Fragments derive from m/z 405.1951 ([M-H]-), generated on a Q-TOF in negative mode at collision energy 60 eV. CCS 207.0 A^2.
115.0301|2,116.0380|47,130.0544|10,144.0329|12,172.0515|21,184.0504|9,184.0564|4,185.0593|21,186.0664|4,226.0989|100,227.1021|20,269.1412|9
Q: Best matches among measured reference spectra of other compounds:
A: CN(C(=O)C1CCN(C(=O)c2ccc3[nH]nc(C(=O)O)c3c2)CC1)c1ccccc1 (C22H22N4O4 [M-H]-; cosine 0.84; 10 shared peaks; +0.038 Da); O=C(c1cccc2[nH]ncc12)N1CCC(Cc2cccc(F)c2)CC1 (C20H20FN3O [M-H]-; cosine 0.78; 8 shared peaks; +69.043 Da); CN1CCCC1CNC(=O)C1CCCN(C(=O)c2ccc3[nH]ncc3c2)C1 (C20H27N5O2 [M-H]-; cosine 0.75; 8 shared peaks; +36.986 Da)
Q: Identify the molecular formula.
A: C23H26N4O3
Q: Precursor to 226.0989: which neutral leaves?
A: C10H13NO2
Q: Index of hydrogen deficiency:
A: 13
Q: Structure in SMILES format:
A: O=C(c1ccc2[nH]nc(C(=O)O)c2c1)N1CCC(CN(C)Cc2ccccc2)CC1
